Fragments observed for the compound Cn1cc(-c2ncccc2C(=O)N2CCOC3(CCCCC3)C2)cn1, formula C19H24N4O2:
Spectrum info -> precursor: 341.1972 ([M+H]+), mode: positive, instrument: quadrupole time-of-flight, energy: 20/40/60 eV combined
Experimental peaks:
- TALL [30-100%]: 158.072 [C9H8N3+] / 186.067 [C10H8N3O+] / 341.198 [C19H25N4O2+]
- MEDIUM [5-30%]: 104.050 / 131.061 [C8H7N2+] / 133.040 [C7H5N2O+] / 159.056 [C9H7N2O+] / 188.082 [C10H10N3O+]
CCS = 182.2
